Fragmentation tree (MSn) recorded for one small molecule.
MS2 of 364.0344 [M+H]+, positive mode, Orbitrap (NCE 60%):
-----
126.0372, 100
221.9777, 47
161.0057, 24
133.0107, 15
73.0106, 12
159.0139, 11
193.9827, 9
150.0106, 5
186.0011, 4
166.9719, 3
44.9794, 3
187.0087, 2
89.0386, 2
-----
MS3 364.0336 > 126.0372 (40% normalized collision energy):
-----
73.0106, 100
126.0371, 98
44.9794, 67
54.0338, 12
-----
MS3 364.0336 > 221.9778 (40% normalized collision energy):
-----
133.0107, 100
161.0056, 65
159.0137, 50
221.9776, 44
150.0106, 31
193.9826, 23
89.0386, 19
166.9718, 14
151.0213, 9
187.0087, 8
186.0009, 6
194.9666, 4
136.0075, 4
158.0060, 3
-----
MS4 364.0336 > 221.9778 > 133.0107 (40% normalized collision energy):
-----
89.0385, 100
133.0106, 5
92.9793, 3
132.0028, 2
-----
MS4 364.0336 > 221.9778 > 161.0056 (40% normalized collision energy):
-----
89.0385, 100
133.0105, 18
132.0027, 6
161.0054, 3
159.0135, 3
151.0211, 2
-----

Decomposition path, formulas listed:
C16H15ClN3OS2+ -(C10H7ClN2OS)-> C6H8NS+
C16H15ClN3OS2+ -(C6H10N2S)-> C10H5ClNOS+ -(CClN)-> C9H5OS+
FORMULA: C16H14ClN3OS2
NAME: 2-chloro-N-[2-(4-methyl-1,3-thiazol-2-yl)ethyl]-4-phenyl-1,3-thiazole-5-carboxamide
SMILES: Cc1csc(CCNC(=O)c2sc(Cl)nc2-c2ccccc2)n1
